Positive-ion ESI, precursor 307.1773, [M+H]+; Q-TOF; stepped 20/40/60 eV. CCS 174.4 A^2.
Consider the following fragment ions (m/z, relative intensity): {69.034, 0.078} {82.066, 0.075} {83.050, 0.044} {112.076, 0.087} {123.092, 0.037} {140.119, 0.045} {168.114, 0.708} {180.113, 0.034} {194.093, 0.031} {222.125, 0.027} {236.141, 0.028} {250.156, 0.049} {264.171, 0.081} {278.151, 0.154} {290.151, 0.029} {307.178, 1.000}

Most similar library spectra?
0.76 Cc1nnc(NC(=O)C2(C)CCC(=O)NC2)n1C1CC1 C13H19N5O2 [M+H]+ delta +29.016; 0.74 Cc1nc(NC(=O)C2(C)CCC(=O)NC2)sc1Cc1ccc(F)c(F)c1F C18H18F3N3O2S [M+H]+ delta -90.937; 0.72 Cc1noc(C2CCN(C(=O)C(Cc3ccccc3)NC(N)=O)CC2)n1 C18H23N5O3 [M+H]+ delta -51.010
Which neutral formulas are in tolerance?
C15H22N4O3 (+2.7 ppm), C13H19FN8 (-5.4 ppm), C14H26O7 (+7.1 ppm); 16 CHNOPSFCl formulas within 10 ppm
Chemical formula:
C15H22N4O3
Translate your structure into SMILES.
CC1CC(=O)NCC1C(=O)N1CCC(Cc2ncon2)CC1
